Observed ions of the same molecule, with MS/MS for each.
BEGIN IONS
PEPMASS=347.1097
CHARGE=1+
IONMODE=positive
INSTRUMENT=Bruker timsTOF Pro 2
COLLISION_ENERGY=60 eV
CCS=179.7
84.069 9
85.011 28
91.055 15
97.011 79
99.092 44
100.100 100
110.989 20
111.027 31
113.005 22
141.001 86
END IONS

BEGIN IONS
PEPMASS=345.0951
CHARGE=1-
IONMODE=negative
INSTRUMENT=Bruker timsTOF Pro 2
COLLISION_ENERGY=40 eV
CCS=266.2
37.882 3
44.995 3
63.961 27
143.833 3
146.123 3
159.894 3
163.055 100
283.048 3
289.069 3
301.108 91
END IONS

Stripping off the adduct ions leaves 346.1024 from 347.1097 as [M+H]+, 346.1024 from 345.0951 as [M-H]-.
What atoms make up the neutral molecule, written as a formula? C14H22N2O4S2. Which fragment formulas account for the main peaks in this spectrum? from the [M+H]+ precursor, 110.989 C5H3OS+, 100.100 C5H12N2+, 99.092 C5H11N2+, 85.011 C4H5S+, 84.069 C4H8N2+. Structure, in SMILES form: C(C)(C)(C)c1sc(C(=O)O)cc1S(=O)(=O)N1CCN(C)CC1.
